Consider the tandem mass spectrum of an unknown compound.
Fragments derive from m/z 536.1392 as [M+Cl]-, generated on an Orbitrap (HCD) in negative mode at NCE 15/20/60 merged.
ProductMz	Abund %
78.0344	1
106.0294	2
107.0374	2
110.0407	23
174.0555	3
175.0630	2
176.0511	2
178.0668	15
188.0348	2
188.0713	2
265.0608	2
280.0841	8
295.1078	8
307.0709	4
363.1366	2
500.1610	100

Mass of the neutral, [M+Cl]- basis: 536.1392 - 34.9694 = 501.1698 Da
Taking C28H24FN3O5 from the 179 candidates at 5 ppm (-0.4 ppm error, RDBE 18).
Which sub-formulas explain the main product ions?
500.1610 C28H23FN3O5-, loss of hydrogen chloride (ClH)
295.1078 C17H15N2O3-, loss of C11H9ClFNO2
178.0668 C10H9FNO-, loss of C18H15ClN2O4
110.0407 C6H5FN-, loss of C22H19ClN2O5
Identity: Cabozantinib, C28H24FN3O5, structure COc1cc2nccc(Oc3ccc(NC(=O)C4(C(=O)Nc5ccc(F)cc5)CC4)cc3)c2cc1OC.
